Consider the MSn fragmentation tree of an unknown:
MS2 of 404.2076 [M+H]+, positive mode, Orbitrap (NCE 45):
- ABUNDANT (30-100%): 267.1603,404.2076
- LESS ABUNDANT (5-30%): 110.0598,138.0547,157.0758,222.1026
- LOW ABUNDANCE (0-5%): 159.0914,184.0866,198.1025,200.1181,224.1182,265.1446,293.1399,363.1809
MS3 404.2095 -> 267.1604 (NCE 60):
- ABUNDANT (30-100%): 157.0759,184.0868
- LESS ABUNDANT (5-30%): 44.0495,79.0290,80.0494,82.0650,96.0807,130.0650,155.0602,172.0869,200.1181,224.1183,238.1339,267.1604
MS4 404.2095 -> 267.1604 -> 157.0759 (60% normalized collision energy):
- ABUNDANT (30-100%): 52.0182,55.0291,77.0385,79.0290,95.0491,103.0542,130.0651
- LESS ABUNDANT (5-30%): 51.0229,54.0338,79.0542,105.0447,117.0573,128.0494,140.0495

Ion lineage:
C23H26N5O2+ -(C7H7NO2)-> C16H19N4+ -(C6H10N2)-> C10H9N2+
Formula: C23H25N5O2. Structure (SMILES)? c1(-c2ccccc2)ccc(N2CC3CN(C(=O)Cc4c(C)noc4C)CC3C2)nn1.
